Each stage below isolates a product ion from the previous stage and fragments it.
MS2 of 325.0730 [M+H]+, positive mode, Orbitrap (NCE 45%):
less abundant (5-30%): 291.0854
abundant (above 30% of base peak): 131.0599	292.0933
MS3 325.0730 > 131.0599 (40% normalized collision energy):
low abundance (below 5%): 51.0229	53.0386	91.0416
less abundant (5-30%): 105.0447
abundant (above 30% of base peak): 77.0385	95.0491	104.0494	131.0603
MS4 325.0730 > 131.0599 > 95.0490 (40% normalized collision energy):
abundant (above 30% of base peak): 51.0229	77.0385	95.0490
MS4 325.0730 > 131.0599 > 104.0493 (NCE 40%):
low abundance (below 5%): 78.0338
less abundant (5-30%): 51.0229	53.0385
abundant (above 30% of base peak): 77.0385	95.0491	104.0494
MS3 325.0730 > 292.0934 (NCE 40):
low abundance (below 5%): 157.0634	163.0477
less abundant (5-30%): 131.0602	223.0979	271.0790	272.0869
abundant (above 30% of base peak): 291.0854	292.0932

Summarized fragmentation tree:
C14H12F3N4S+ -(C6H5F3N2S)-> C8H7N2+ -(CHN)-> C7H6N+
C14H12F3N4S+ -(HS)-> C14H11F3N4+
FORMULA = C14H11F3N4S
SMILES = Cc1cc(C(F)(F)F)nc(SCc2nc3ccccc3[nH]2)n1
